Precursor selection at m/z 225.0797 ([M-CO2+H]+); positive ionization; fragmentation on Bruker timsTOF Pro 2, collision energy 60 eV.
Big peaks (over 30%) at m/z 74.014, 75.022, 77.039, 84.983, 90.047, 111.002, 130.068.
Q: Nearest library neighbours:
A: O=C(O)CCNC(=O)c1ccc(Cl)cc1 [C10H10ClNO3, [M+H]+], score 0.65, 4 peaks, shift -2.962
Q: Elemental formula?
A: C12H13ClN2O3
Q: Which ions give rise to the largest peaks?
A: 90.047 C7H6+; 75.022 C6H3+; 74.014 C6H2+
Q: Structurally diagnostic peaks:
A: 77.039 = phenyl
Q: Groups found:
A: carboxylic acid; amide; aniline nitrogen; benzene ring; pyrrolidine; aryl chloride
Q: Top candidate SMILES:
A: O=C(O)C(=O)NC1CCN(c2ccccc2Cl)C1
